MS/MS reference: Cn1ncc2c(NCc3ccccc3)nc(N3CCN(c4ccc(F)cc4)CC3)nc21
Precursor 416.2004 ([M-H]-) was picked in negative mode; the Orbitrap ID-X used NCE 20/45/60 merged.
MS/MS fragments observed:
peak_list <- data.frame(mass = c(67.0295, 110.0408, 121.0511, 135.0359, 146.0462, 279.1364, 305.1526, 347.1441, 416.2003),
  I = c(35, 80, 15, 42, 18, 54, 17, 43, 100),
  ann = c(NA, "C6H5FN-", NA, NA, NA, "C15H15N6-", "C17H17N6-", NA, "C23H23FN7-"))
